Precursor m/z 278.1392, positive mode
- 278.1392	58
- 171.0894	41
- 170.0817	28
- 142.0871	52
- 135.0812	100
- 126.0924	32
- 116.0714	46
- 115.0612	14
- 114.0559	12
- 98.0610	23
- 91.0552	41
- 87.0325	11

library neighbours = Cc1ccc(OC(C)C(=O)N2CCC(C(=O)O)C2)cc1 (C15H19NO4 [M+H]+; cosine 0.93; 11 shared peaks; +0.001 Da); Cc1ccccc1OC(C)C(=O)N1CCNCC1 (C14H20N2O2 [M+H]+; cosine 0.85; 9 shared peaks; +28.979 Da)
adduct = [M+H]+
formula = C15H19NO4
fragments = 142.0871 C7H12NO2+, 135.0812 C9H11O+, 116.0714 C5H10NO2+
smiles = Cc1cccc(OC(C)C(=O)N2CCC(C(=O)O)C2)c1
instrument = Bruker timsTOF Pro 2
collision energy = 20/40/60 eV combined
ccs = 166.0
